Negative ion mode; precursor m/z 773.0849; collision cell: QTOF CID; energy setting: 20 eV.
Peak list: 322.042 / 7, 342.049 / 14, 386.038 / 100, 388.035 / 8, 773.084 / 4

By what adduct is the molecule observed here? [2M-H]-. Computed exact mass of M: 387.0456. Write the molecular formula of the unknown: C15H15ClFN3O4S.
